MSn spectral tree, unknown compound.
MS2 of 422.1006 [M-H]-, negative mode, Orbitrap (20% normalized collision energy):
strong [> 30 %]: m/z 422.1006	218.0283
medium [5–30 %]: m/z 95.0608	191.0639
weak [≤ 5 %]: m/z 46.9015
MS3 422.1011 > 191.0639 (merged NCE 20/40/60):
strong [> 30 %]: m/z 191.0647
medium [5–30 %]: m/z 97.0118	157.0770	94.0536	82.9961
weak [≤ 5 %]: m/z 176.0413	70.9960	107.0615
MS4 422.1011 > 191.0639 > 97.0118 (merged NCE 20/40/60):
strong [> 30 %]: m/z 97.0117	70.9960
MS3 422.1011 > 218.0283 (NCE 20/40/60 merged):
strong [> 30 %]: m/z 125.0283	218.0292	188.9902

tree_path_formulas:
C19H21FN3O3S2- -(C9H10FNO3S)-> C10H11N2S- -(C5H6N2)-> C5H5S-
FORMULA	C19H22FN3O3S2
SMILES	c1(C)cc(C)n(C(CNS(=O)(=O)c2ccc(OCC)c(F)c2)c2ccsc2)n1
